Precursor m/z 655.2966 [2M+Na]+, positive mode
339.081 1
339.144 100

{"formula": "C16H20N4O3", "precursor_ion": "C32H40N8NaO6+", "instrument": "Bruker timsTOF Pro 2", "collision_energy": "stepped 20/40/60 eV", "ccs": "246.8"}
